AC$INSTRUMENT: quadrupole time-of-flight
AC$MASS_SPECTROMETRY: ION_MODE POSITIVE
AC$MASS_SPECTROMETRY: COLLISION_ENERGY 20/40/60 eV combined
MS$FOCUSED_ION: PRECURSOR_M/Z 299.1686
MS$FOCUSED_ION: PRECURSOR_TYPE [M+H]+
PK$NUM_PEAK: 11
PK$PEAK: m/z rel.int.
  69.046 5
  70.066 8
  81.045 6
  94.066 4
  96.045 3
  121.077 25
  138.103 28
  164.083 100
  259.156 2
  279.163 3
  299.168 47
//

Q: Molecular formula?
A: C14H20F2N4O
Q: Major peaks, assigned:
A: 164.083 C8H10N3O+, 96.045 C5H6NO+, 94.066 C6H8N+, 70.066 C4H8N+, 69.046 C3H5N2+
Q: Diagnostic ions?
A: 70.066 = pyrrolinium (proline/pyrrolidine immonium)
Q: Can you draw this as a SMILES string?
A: C1(CNC(=O)N2CCC(n3cccn3)C2)CCCC1(F)F
Q: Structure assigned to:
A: N-[(2,2-difluorocyclopentyl)methyl]-3-(1H-pyrazol-1-yl)pyrrolidine-1-carboxamide
